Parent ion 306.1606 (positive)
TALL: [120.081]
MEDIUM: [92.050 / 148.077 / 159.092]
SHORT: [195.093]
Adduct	[M+H]+
Neutral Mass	305.1528
Formula	C19H19N3O
Fragments	195.093 C13H11N2+; 159.092 C10H11N2+; 148.077 C9H10NO+; 120.081 C8H10N+; 92.050 C6H6N+
Smiles	Cc1ccc2cccc(NC(=O)CCCc3ccccn3)c2n1
Instrument	Bruker timsTOF Pro 2
Collision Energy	40 eV
Ccs	172.3
